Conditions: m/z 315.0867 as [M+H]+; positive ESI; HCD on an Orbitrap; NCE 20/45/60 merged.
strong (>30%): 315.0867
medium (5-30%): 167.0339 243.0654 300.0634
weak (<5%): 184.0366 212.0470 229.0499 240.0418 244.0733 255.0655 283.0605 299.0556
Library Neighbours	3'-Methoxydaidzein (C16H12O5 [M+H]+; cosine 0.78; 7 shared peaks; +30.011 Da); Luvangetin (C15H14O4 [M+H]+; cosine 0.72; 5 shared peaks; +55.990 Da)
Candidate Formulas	C8H16F2N6OS2 (-0.3 ppm), C17H14O6 (+1.2 ppm), C9H18N2O8S (+3.3 ppm), C11H15N4O5P (+4.5 ppm); 31 CHNOPSFCl formulas within 5 ppm
Formula	C17H14O6
Class	Isoflavonoids / O-methylated isoflavonoids
Smiles	c1(-c2coc3cc(O)c(OC)cc3c2=O)ccc(OC)c(O)c1
Name	Odoratin
Main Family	Fabaceae
